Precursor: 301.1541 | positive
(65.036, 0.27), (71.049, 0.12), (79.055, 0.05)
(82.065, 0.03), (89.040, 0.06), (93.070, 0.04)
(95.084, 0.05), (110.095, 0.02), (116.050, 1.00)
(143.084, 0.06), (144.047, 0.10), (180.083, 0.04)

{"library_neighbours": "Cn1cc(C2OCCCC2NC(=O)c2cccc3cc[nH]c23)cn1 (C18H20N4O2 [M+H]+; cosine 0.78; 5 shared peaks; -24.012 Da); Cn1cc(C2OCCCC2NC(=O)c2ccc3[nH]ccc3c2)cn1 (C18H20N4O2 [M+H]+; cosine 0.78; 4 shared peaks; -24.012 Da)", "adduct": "[M+H]+", "candidate_formulas": "C11H21N6O2P (+1.5 ppm), C17H20N2O3 (-1.9 ppm), C14H27ClF2S (-7.3 ppm); 30 CHNOPSFCl formulas within 10 ppm", "formula": "C17H20N2O3", "name": "3-[1-(1H-indole-4-carbonyl)piperidin-3-yl]propanoic acid", "smiles": "O=C(O)CCC1CCCN(C(=O)c2cccc3[nH]ccc23)C1", "instrument": "Bruker timsTOF Pro 2", "collision_energy": "60 eV", "ccs": "168.1"}
